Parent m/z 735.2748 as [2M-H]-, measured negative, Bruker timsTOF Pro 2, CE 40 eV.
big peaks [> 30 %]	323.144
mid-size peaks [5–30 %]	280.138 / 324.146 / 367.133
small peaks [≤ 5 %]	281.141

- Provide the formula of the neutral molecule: C17H24N2O5S
- Identify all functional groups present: carboxylic acid, amide, sulfonamide, benzene ring, piperidine
- Give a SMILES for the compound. CC(C)(C(=O)O)C(=O)NCc1cccc(S(=O)(=O)N2CCCCC2)c1
- Name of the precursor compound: 2,2-dimethyl-2-({[3-(piperidine-1-sulfonyl)phenyl]methyl}carbamoyl)acetic acid
